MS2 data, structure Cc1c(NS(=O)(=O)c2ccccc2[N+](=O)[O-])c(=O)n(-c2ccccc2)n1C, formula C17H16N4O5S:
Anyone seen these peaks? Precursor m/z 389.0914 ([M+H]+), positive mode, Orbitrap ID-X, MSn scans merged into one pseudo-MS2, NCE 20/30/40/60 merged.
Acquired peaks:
strong (>30%): 203.1054 84.0680 [C4H8N2+] 83.0602 [C4H7N2+]
medium (5-30%): 202.0976 [C11H12N3O+] 57.0572 56.0494 42.0338
weak (<5%): 389.0915 [C17H17N4O5S+] 147.0552
